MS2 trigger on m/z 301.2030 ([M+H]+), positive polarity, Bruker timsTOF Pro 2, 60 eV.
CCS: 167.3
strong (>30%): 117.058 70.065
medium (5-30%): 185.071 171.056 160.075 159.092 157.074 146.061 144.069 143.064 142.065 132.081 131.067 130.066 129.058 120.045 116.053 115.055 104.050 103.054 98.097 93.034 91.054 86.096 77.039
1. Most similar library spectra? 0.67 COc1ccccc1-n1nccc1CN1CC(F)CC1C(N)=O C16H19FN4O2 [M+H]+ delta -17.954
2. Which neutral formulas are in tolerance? C14H25FN4O2 (-1.4 ppm), C17H24N4O (+2.4 ppm), C15H29N2O2P (-3.1 ppm), C14H28N4OS (-8.9 ppm); 11 CHNOPSFCl formulas within 10 ppm
3. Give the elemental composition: C17H24N4O
4. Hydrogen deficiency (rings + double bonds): 8
5. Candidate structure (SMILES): n1ccc(CNCC2(N(C)C)CC2)n1-c1ccccc1OC
